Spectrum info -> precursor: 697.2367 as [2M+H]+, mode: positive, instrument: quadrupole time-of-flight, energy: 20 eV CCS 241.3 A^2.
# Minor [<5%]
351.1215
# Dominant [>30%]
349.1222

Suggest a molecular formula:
C17H20N2O4S
